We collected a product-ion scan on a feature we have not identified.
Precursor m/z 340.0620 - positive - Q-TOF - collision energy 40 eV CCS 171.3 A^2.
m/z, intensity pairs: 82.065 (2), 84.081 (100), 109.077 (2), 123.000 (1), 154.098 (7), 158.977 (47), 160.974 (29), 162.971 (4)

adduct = [M+H]+
neutral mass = 339.0541
fragments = 158.977 C7H5Cl2+, 154.098 C7H12N3O+, 84.081 C5H10N+
diagnostic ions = 84.081 = tetrahydropyridinium (piperidine type)
formula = C15H15Cl2N3O2
smiles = O=C(Cc1cccc(Cl)c1Cl)N1CCCCC1c1ncon1
